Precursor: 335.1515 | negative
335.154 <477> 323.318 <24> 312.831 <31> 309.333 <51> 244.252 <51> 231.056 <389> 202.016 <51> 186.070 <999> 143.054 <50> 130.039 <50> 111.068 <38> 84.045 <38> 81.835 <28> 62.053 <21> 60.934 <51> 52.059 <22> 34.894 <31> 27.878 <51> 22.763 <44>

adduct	[M-H]-
candidate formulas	C19H20N4O2 (+0.4 ppm), C12H20N10S (-1.6 ppm), C19H28OS2 (+1.8 ppm); 44 CHNOPSFCl formulas within 10 ppm
formula	C19H20N4O2
fragments	84.045 C4H6NO-
smiles	CC(c1ccccc1)N(CC(N)=O)C(=O)Cc1c[nH]c2ncccc12
instrument	Bruker timsTOF Pro 2
collision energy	20 eV
ccs	196.6
